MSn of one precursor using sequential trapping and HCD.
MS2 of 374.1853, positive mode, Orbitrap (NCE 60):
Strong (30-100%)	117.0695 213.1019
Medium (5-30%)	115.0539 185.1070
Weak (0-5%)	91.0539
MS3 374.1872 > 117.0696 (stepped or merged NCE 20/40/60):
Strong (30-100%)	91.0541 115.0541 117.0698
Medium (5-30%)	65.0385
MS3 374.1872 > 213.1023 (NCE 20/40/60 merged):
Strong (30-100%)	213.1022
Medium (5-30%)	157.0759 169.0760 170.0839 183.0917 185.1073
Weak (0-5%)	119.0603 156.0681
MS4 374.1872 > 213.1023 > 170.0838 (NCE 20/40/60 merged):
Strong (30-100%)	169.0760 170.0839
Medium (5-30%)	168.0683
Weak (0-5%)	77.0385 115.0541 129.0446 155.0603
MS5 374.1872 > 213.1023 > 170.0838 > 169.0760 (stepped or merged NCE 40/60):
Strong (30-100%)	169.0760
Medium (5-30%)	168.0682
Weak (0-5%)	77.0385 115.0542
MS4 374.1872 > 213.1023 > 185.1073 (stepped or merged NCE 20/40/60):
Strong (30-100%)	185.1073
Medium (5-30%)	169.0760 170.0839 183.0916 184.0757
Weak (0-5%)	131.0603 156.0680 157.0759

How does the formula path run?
C23H24N3O2+ -(C14H15N3O2)-> C9H9+
C23H24N3O2+ -(C10H11NO)-> C13H13N2O+ -(C2H3O)-> C11H10N2+ -(H)-> C11H9N2+
C23H24N3O2+ -(C10H11NO)-> C13H13N2O+ -(CO)-> C12H13N2+
{"adduct": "[M+H]+", "formula": "C23H23N3O2", "smiles": "O=C(CN1C(=O)C2CCCC2=Nc2ccccc21)NC1CCc2ccccc21"}
